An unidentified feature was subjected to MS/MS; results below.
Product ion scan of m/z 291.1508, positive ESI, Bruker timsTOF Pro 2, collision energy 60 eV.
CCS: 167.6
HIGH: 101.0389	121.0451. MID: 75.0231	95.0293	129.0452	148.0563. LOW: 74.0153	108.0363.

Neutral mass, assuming [M+H]+: 291.1508 - 1.0073 = 290.1435 Da.
18 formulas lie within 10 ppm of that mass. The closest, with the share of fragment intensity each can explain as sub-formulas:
C9H19FN8S -0.8 ppm, 55%
C16H19FN2O2 +1.6 ppm, 100%
C9H16F2N8O +6.9 ppm, 55%
Result: C16H19FN2O2 explains the most MS/MS signal at +1.6 ppm, RDBE 8.
Assign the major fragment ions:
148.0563 C9H7FN+, loss of C7H13NO2
95.0293 C6H4F+, loss of C10H16N2O2
75.0231 C6H3+, loss of C10H17FN2O2
So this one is 4-{[2-(4-fluorophenyl)-1,3-oxazol-4-yl]methyl}-3,3-dimethylmorpholine, C16H19FN2O2, with SMILES o1cc(CN2CCOCC2(C)C)nc1-c1ccc(F)cc1.
Positional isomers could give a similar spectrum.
